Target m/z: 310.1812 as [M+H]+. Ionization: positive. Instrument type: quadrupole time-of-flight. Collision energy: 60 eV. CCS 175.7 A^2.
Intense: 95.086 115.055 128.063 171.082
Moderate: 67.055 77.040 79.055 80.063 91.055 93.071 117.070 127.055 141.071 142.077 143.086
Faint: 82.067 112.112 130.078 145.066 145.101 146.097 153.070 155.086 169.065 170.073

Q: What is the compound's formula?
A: C20H23NO2
Q: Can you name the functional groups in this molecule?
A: amide; benzene ring; furan
Q: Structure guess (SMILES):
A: O=C(Cc1coc2cc3c(cc12)CCC3)NC(C1CC1)C1CC1
Q: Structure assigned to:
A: N-(dicyclopropylmethyl)-2-{5H,6H,7H-indeno[5,6-b]furan-3-yl}acetamide
